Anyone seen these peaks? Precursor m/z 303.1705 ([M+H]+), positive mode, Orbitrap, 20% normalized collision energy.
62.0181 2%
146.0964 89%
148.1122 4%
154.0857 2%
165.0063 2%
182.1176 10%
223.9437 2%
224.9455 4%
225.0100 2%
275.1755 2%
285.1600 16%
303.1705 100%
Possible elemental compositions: C9H24ClFN6O2 (-0.4 ppm), C17H22N2O3 (+0.6 ppm), C12H25F3N2OS (-2.5 ppm); 13 CHNOPSFCl formulas within 5 ppm. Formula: C17H22N2O3. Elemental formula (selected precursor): C17H23N2O3+. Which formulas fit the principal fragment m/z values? 285.1600 C17H21N2O2+; 182.1176 C10H16NO2+; 148.1122 C10H14N+; 146.0964 C10H12N+. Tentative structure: O=C(O)C1CCCN(C2CCCN(c3ccccc3)C2=O)C1.
